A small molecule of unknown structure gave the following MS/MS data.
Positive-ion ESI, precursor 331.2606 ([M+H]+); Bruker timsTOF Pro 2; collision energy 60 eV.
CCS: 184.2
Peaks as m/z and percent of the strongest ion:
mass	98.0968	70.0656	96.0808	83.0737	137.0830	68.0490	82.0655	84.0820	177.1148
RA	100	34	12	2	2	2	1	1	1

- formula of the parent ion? C18H31N6+
- Which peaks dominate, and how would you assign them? 98.0968 C6H12N+, 96.0808 C6H10N+, 70.0656 C4H8N+
- Based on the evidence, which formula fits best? C18H30N6
- Substructures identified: tertiary amine; aniline nitrogen; piperidine; piperazine; pyrimidine
- Report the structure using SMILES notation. CN1CCCC(N2CCN(c3cc(NCC4CC4)ncn3)CC2)C1
- Name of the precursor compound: N-(cyclopropylmethyl)-6-[4-(1-methylpiperidin-3-yl)piperazin-1-yl]pyrimidin-4-amine
